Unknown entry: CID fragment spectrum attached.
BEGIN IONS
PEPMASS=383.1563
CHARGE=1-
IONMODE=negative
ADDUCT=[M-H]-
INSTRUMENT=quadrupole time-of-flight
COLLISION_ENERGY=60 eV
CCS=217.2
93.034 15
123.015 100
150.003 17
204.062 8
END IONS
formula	C20H24N4O2S
groups	amide, benzene ring, piperidine, imidazole
smiles	Cn1ccnc1Sc1ccc(NC(=O)C2CCN(C(=O)C3CC3)CC2)cc1
